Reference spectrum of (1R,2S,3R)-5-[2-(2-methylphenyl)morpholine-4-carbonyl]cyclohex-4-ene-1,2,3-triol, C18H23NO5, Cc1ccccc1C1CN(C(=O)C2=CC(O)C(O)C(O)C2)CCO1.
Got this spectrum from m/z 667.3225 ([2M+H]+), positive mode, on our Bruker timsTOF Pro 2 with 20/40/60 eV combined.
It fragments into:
strong (>30%): 334.165
medium (5-30%): 111.043 183.066 155.072
weak (<5%): 211.114 139.041 83.048 183.119 316.153 178.123 201.076
